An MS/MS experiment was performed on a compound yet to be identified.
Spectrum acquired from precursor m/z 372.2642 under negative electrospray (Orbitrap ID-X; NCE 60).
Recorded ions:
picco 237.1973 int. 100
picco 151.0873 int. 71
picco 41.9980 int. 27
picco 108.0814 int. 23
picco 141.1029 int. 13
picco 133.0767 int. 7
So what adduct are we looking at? [M-H]-. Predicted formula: C22H35N3O2. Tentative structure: C1(NC(=O)CC2CCN(C(=O)c3[nH]c(C)c(C)c3C)CC2)CCCCCC1.
